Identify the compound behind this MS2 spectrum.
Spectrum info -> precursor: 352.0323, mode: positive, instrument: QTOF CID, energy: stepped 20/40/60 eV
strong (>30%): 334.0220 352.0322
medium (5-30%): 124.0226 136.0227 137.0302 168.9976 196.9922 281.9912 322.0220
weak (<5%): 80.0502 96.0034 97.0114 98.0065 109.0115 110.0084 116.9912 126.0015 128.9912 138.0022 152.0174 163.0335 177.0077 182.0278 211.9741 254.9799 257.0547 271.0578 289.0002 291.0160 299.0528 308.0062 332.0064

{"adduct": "[M+H]+", "neutral_mass": "351.0245", "precursor_ion": "C15H12ClFN3O2S+", "fragments": "334.0220 C15H10ClFN3OS+; 322.0220 C14H10ClFN3OS+; 281.9912 C11H6ClFN3OS+; 196.9922 C8H3ClFN2O+; 168.9976 C7H3ClFN2+", "neutral_losses": "H2O (water) to 334.0220, CH2O (formaldehyde) to 322.0220", "formula": "C15H11ClFN3O2S", "rdbe": "11", "groups": "benzene ring, thiazole, aryl fluoride, aryl chloride", "name": "3-(2-chloro-4-fluorophenyl)-5-[2-(oxolan-2-yl)-1,3-thiazol-5-yl]-1,2,4-oxadiazole", "smiles": "Fc1ccc(-c2noc(-c3cnc(C4CCCO4)s3)n2)c(Cl)c1"}
